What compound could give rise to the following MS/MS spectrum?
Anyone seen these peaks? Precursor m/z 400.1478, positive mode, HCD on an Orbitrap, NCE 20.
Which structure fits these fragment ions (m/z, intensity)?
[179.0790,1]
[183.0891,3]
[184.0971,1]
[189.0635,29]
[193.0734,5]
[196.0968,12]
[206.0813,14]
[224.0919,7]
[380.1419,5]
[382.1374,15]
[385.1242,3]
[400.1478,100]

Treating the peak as [M+H]+ leaves a neutral of 400.1478 - 1.0073 = 399.1405 Da.
70 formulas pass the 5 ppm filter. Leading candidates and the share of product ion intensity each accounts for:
C18H20F3N3O4 -0.2 ppm, 100%
C16H22F5N3OS +0.4 ppm, 100%
C14H19F2N9OS +1.0 ppm, 100%
C11H20F3N9O2S -1.9 ppm, 97%
Fragment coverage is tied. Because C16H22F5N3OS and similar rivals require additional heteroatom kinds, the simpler C18H20F3N3O4 is chosen (-0.2 ppm; RDBE 9).
The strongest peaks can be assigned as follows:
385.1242 C17H18F3N3O4+, loss of a methyl radical (CH3)
382.1374 C18H19F3N3O3+, loss of water (H2O)
380.1419 C18H20F2N3O4+, loss of hydrogen fluoride (FH)
224.0919 C11H14NO4+, loss of C7H7F3N2
206.0813 C11H12NO3+, loss of C7H9F3N2O
196.0968 C10H14NO3+, loss of C8H7F3N2O
193.0734 C10H11NO3+, loss of C8H10F3N2O
189.0635 C8H8F3N2+, loss of C10H13NO4
183.0891 C9H13NO3+, loss of C9H8F3N2O
Fragment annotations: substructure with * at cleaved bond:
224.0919 *CC(=O)Nc1cc(OC)c(OC)c(OC)c1
189.0635 *Cn1nc(C(F)(F)F)c2c1CCC2
183.0891 *Nc1cc(OC)c(OC)c(OC)c1
What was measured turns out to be COc1cc(NC(=O)Cn2nc(C(F)(F)F)c3c2CCC3)cc(OC)c1OC, i.e. C18H20F3N3O4.
